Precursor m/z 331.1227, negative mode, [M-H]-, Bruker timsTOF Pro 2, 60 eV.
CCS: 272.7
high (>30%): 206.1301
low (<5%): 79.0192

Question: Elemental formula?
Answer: C16H20N4O2S
Question: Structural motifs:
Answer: urea, pyrrolidine, furan
Question: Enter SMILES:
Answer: CC1CN(C(=O)Nc2nnc(-c3ccco3)s2)C2CCCCC12
